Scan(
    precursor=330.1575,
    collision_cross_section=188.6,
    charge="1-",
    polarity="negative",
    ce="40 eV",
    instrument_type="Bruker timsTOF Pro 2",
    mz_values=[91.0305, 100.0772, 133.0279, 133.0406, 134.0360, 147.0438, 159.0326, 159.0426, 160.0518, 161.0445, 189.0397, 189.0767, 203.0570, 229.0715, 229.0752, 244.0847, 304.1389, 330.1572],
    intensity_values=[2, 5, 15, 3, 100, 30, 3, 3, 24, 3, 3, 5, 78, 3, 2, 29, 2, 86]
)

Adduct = [M-H]-
Formula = C16H21N5O3
Smiles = CC(C)(C)C(=O)N1CCN(C(=O)c2ccc3[nH]c(=O)[nH]c3n2)CC1
